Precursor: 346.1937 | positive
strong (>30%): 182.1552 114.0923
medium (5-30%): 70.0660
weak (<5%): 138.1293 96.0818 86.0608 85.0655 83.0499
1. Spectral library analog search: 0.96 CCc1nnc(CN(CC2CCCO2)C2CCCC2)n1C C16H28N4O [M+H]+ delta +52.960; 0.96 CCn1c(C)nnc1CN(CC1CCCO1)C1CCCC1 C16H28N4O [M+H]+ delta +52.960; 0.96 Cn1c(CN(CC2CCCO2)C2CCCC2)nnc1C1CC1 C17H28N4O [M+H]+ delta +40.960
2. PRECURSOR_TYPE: [M+H]+
3. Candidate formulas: C11H26ClF2N7O (+2.6 ppm), C19H24FN3O2 (+3.4 ppm), C16H28FN3O2S (-6.4 ppm), C14H24F5N3O (+7.2 ppm); 38 CHNOPSFCl formulas within 10 ppm
4. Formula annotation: C19H24FN3O2
5. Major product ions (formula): 182.1552 C11H20NO+, 114.0923 C6H12NO+, 70.0660 C4H8N+
6. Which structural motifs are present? tertiary amine, benzene ring, aryl fluoride
7. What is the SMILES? Fc1ccccc1-c1noc(CN(CC2CCCO2)C2CCCC2)n1
8. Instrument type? Bruker timsTOF Pro 2
9. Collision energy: 40 eV
10. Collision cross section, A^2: 183.3
